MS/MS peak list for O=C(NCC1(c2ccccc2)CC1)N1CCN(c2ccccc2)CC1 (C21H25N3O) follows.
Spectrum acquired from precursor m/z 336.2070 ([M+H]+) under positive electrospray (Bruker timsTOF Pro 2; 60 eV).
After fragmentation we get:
77.0396 11% C6H5+; 91.0551 15% C7H7+; 103.0539 12% C8H7+; 105.0334 7%; 107.0714 9% C7H9N+; 116.0626 8% C9H8+; 118.0648 29% C8H8N+; 119.0732 8% C8H9N+; 120.0819 100% C8H10N+; 145.0762 9% C9H9N2+; 160.1002 7% C10H12N2+; 163.1223 7% C10H15N2+
Ion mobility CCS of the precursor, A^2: 188.1
